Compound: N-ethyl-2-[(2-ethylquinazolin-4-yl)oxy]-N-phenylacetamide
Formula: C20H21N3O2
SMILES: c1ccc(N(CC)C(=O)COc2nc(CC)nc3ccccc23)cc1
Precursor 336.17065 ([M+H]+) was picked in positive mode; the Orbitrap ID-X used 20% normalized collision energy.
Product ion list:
336.17027 (999), 175.08656 (458), 162.09127 (273), 215.08154 (155), 134.09632 (68), 187.08645 (58)
